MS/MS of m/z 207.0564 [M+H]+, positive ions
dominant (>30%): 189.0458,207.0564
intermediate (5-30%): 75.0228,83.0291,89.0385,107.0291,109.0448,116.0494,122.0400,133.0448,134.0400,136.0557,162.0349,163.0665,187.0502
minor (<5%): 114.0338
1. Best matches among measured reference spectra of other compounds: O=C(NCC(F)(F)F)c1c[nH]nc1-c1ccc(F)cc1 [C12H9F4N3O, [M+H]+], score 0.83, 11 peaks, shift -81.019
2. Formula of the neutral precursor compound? C10H7FN2O2
3. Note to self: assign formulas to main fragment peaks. 189.0458 C10H6FN2O+, 187.0502 C10H7N2O2+, 163.0665 C9H8FN2+, 109.0448 C7H6F+, 75.0228 C6H3+
4. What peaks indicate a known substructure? 109.0448 = fluorobenzyl
5. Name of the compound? 3-(2-FLUOROPHENYL)-1H-PYRAZOLE-4-CARBOXYLIC ACID
6. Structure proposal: O=C(O)c1cn[nH]c1-c1ccccc1F
7. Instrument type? Orbitrap ID-X, MSn scans merged into one pseudo-MS2
8. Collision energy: NCE 20/30/40/60 merged
